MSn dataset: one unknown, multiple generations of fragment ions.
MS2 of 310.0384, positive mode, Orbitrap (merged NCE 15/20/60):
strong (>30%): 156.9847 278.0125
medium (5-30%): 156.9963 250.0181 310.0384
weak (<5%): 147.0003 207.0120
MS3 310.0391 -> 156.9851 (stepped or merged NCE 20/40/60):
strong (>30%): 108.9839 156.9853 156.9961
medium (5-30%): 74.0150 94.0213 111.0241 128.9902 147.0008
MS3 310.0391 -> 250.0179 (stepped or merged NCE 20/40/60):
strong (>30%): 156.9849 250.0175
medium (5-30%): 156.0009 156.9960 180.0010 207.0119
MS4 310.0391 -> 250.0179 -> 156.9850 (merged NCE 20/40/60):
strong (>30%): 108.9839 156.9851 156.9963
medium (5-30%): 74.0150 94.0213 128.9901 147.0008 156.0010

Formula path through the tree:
C13H10ClFN3O3+ -(C6H7N3O2)-> C7H3ClFO+
C13H10ClFN3O3+ -(C2H4O2)-> C11H6ClFN3O+ -(C4H3N3)-> C7H3ClFO+
1. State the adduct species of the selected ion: [M+H]+
2. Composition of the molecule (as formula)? C13H9ClFN3O3
3. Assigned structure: O=C(OC)c1nccnc1NC(=O)c1cc(Cl)ccc1F
